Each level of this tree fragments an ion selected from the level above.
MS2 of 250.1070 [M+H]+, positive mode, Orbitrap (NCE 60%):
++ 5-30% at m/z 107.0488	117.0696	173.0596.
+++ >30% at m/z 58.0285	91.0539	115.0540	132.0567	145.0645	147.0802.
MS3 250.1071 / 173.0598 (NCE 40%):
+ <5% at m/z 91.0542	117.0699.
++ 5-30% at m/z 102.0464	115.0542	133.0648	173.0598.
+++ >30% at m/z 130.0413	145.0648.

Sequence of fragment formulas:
C13H16NO4+, minus C2H7NO2 gives C11H9O2+
Candidate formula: C13H15NO4
Output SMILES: COc1ccc(C2C(C(=O)O)CC(=O)N2C)cc1
